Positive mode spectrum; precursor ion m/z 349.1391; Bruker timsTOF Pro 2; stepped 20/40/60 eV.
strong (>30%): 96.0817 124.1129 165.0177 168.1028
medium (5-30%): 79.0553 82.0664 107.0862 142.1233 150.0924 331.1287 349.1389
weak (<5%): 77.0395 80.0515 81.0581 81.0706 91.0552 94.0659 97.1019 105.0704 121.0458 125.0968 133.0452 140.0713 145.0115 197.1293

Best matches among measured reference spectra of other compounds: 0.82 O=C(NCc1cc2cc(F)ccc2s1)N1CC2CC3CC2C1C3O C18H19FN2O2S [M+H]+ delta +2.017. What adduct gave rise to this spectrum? [M+H]+. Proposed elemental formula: C18H21FN2O2S. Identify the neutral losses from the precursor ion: H2O (water) to 331.1287. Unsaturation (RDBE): 9. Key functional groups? alcohol, urea, benzene ring, piperidine, pyrrolidine, thiophene, aryl fluoride. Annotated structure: CC1C(O)CC2CCC1N2C(=O)NCc1cc2cc(F)ccc2s1.
